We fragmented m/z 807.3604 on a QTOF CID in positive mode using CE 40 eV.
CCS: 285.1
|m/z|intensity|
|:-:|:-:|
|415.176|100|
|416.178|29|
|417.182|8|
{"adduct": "[2M+Na]+", "formula": "C22H24N4O3", "precursor_ion": "C44H48N8NaO6+"}
